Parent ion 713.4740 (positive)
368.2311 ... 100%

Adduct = [2M+Na]+
Formula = C20H31N3O2
Fragments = 368.2311 C20H31N3NaO2+
Instrument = Bruker timsTOF Pro 2
Collision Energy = 40 eV
Ccs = 258.2
